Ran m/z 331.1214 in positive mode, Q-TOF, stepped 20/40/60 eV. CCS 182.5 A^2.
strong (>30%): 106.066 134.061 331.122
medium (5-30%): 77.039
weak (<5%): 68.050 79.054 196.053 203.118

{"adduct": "[M+H]+", "formula": "C18H19ClN2O2", "smiles": "NC(=O)c1ccc(CN2CCC(Oc3ccccc3Cl)C2)cc1", "name": "4-{[3-(2-chlorophenoxy)pyrrolidin-1-yl]methyl}benzamide"}
